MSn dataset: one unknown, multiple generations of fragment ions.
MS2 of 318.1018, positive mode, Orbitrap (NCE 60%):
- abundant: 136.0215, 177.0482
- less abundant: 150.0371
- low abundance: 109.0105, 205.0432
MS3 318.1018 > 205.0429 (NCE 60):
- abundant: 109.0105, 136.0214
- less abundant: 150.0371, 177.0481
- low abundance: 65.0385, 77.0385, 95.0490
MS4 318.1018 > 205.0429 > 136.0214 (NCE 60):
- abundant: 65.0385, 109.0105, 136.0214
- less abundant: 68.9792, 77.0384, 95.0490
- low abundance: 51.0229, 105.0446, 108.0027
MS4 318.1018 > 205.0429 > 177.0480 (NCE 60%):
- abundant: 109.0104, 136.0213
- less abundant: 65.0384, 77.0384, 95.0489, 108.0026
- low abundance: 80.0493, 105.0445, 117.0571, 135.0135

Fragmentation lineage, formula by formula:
C14H16N5O2S+ -(C4H7N3O)-> C10H9N2OS+ -(C3H3NO)-> C7H6NS+
C14H16N5O2S+ -(C4H7N3O)-> C10H9N2OS+ -(CO)-> C9H9N2S+
Precursor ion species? [M+H]+
What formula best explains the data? C14H15N5O2S
Proposed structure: Cc1noc(CNC(=O)CN(C)c2nc3ccccc3s2)n1
